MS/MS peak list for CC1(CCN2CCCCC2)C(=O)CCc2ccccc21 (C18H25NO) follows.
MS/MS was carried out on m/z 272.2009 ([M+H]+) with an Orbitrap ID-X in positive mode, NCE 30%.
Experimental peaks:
187.112 999
272.201 137
86.096 66
159.081 42
43.018 25
